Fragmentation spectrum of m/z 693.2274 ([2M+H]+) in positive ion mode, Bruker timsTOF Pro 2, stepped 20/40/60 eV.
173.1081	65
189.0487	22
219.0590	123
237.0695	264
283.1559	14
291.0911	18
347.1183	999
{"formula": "C16H18N4O3S", "fragments": "237.0695 C11H13N2O2S+, 219.0590 C11H11N2OS+, 173.1081 C11H13N2+", "rdbe": "10", "smiles": "c1cnc(S(=O)(=O)Cc2noc(CC)n2)n1-c1cccc(C)c1C", "name": "3-({[1-(2,3-dimethylphenyl)-1H-imidazol-2-yl]sulfonyl}methyl)-5-ethyl-1,2,4-oxadiazole"}
